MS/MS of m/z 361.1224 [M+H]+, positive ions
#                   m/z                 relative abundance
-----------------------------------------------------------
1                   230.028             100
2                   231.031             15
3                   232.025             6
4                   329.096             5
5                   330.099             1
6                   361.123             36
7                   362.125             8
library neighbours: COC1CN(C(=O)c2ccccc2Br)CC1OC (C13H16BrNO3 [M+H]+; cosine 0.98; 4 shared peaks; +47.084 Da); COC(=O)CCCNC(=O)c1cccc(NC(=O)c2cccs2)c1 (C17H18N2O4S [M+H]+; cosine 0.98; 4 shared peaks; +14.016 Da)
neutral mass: 360.1144
candidate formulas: C9H19F6N4O2P (+0.4 ppm), C18H26ClFS2 (+0.8 ppm), C18H20N2O4S (+2.1 ppm), C14H26ClFO5S (-6.2 ppm), C13H18F2N6O2S (-8.0 ppm); 107 CHNOPSFCl formulas within 10 ppm
formula: C18H20N2O4S
groups: amide, methoxy, benzene ring, morpholine, thiophene
name: N-{3-[2-(methoxymethyl)morpholine-4-carbonyl]phenyl}thiophene-2-carboxamide
smiles: COCC1CN(C(=O)c2cccc(NC(=O)c3cccs3)c2)CCO1
instrument: Bruker timsTOF Pro 2
collision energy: 20 eV
ccs: 187.0
